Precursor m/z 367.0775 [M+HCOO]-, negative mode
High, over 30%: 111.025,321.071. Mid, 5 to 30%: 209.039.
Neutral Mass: 322.0787
Candidate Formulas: C15H15FN2O3S (+1.7 ppm), C12H13F3N2O5 (+5.1 ppm), C17H16ClFO3 (+6.5 ppm), C8H15F4N4O3P (-7.7 ppm), C13H19ClO7 (-8.2 ppm); 84 CHNOPSFCl formulas within 10 ppm
Formula: C15H15FN2O3S
Fragments: 321.071 C15H14FN2O3S-, 209.039 C9H9N2O2S-, 111.025 C6H4FO-
Smiles: CC(CNC(=O)c1cc(C(N)=O)cs1)Oc1ccc(F)cc1
Instrument: Bruker timsTOF Pro 2
Collision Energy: 20 eV
Ccs: 183.1
